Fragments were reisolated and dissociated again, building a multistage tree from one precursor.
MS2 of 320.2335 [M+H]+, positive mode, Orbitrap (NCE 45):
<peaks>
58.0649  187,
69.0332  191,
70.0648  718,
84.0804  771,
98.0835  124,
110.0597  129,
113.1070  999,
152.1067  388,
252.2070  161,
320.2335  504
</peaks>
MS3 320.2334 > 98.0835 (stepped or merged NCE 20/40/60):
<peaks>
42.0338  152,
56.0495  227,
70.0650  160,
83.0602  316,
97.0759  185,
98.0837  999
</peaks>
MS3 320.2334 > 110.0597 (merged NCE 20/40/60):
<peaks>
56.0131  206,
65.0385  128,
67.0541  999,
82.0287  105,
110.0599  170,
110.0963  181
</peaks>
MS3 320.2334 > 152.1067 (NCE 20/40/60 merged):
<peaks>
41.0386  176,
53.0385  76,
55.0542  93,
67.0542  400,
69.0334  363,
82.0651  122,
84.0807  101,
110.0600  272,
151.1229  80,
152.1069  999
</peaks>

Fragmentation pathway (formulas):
C18H30N3O2+ -(C13H20NO2)-> C5H10N2+
C18H30N3O2+ -(C12H22N2O)-> C6H8NO+
C18H30N3O2+ -(C9H16N2O)-> C9H14NO+
1. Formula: C18H29N3O2
2. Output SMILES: N1(CC#CCOC2CCN(C(=O)C3CC3)CC2)CCN(C)CC1
